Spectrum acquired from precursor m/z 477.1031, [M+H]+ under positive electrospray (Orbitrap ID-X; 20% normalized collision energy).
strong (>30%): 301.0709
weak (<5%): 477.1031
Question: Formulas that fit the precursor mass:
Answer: C17H22F5N2O4PS (0.0 ppm), C22H20O12 (+0.7 ppm), C22H14F2N8OS (-4.4 ppm), C17H25F4N2O3PS2 (-4.6 ppm), C17H19F6N2O5P (+4.7 ppm); 234 CHNOPSFCl formulas within 5 ppm
Question: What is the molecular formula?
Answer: C22H20O12
Question: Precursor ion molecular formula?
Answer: C22H21O12+
Question: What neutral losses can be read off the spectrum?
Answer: C6H8O6 (an anhydro-hexuronic acid) to 301.0709
Question: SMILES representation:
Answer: COc1c(OC2OC(C(=O)O)C(O)C(O)C2O)cc2oc(-c3ccccc3O)cc(=O)c2c1O
